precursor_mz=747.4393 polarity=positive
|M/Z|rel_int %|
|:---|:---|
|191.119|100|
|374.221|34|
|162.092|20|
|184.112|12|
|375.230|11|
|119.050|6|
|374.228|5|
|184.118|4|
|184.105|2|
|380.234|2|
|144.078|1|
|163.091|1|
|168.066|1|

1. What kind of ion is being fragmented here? [2M+H]+
2. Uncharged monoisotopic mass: 373.2154
3. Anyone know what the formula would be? C24H27N3O
4. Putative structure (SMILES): O=C(c1cccc(CN2CC=C(c3c(C)[nH]c4ccccc34)CC2)c1)N(C)C
5. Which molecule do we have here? N,N-dimethyl-3-{[4-(2-methyl-1H-indol-3-yl)-1,2,3,6-tetrahydropyridin-1-yl]methyl}benzamide
6. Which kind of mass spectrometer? Bruker timsTOF Pro 2
7. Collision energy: stepped 20/40/60 eV
8. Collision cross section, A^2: 274.6
